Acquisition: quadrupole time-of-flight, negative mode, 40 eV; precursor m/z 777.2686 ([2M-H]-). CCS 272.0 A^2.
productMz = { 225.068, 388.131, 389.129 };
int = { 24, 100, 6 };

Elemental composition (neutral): C22H19N3O4. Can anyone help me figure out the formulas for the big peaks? 388.131 C22H18N3O4-, 225.068 C13H9N2O2-. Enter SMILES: O=C(Nc1cccc2ncccc12)C1CC(=O)N(c2ccc3c(c2)OCCO3)C1.
